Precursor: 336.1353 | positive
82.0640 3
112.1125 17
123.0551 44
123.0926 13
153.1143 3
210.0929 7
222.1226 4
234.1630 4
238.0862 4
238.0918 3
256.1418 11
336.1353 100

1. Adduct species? [M+Na]+
2. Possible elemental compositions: C14H23N3O3S (+0.2 ppm), C17H19F4N (+2.3 ppm), C11H21F2N3O5 (+3.7 ppm), C19H20FNO2 (-5.5 ppm), C14H23F4NS (-8.5 ppm); 33 CHNOPSFCl formulas within 10 ppm
3. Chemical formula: C14H23N3O3S
4. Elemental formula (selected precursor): C14H23N3NaO3S+
5. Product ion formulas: 256.1418 C13H19N3NaO+; 123.0551 C6H7N2O+; 112.1125 C7H14N+; 82.0640 C5H8N+
6. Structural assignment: CCc1cc(C(=O)N(C)C2CCCCC2S(C)(=O)=O)[nH]n1
7. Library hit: 3-ethyl-N-(2-methanesulfonylcyclohexyl)-N-methyl-1H-pyrazole-5-carboxamide
8. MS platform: Bruker timsTOF Pro 2
9. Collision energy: stepped 20/40/60 eV
10. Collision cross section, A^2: 175.5
